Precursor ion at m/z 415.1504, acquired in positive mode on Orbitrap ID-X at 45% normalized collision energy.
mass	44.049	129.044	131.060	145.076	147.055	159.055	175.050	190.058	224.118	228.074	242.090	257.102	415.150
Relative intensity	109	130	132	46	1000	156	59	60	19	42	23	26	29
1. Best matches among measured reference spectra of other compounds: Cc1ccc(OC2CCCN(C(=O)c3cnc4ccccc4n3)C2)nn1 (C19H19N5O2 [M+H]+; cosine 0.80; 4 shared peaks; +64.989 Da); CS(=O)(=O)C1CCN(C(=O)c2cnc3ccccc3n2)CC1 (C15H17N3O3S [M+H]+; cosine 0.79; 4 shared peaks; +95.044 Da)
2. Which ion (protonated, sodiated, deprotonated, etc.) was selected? [M+H]+
3. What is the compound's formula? C20H17F3N6O
4. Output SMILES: O=C(c1cnc2ccccc2n1)N1CC2CN(c3nccc(C(F)(F)F)n3)CC2C1
